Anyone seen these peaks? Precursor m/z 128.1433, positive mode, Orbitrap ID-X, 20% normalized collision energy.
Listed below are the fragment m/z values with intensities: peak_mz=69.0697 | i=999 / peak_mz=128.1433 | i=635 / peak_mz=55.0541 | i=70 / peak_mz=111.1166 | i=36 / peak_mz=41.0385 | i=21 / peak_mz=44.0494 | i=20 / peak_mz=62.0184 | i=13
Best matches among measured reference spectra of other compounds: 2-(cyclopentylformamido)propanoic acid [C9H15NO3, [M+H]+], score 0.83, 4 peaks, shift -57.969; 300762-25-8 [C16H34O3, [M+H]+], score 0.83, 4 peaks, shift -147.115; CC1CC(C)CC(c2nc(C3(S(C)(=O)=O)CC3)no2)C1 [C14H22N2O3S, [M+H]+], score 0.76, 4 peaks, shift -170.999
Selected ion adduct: [M+H-H2O]+
Which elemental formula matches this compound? C8H19NO
Top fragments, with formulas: 111.1166 C8H15+; 69.0697 C5H9+; 55.0541 C4H7+
What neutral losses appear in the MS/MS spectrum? H3N (ammonia) to 111.1166
Chemical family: Organooxygen compounds / Alcohols and polyols
Can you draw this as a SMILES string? CC(C)(O)CCCC(C)N
